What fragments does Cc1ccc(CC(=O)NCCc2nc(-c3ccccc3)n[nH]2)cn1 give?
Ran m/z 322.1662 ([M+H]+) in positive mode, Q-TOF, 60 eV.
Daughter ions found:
m/z | Height | annotation
69.0451 | 3 | 
77.0386 | 63 | C6H5+
79.0544 | 37 | C6H7+
91.0547 | 7 | C7H7+
92.0496 | 16 | C6H6N+
104.0497 | 58 | C7H6N+
106.0653 | 100 | C7H8N+
119.0607 | 28 | C7H7N2+
134.0606 | 65 | C8H8NO+
143.0730 | 8 | 
160.0877 | 32 | C9H10N3+
172.0875 | 94 | C10H10N3+
